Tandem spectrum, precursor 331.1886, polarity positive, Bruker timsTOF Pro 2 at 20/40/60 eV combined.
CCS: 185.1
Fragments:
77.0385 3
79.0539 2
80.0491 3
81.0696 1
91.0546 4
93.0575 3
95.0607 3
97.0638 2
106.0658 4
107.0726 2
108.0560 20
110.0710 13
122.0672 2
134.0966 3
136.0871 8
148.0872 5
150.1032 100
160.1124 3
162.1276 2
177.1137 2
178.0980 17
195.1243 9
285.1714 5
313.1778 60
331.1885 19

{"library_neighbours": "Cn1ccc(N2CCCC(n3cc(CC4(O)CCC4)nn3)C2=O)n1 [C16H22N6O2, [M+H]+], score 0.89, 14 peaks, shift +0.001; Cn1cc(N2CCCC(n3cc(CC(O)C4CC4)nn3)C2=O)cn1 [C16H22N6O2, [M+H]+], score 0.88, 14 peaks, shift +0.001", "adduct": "[M+H]+", "candidate_formulas": "C21H27FS (-1.3 ppm), C8H24ClFN10O (+1.9 ppm), C16H22N6O2 (+2.7 ppm), C16H30N2OS2 (+4.1 ppm), C11H20F2N10 (-8.2 ppm); 37 CHNOPSFCl formulas within 10 ppm", "formula": "C16H22N6O2", "fragments": "313.1778 C16H21N6O+, 150.1032 C8H12N3+, 108.0560 C5H6N3+", "rdbe": "9", "smiles": "Cn1cc(N2CCCC(n3cc(CC4(O)CCC4)nn3)C2=O)cn1"}
